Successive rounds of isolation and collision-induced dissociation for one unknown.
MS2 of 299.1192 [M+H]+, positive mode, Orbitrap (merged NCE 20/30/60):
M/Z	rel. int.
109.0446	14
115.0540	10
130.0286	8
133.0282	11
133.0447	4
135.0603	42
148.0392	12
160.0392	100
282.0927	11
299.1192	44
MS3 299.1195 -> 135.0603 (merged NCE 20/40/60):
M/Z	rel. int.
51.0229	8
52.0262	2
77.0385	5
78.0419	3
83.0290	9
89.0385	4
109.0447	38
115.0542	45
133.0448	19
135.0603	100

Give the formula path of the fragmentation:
C17H16FN2O2+ -(C8H8N2O2)-> C9H8F+
What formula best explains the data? C17H15FN2O2
Structure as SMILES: NC(Cc1cccc(F)c1)CN1C(=O)c2ccccc2C1=O
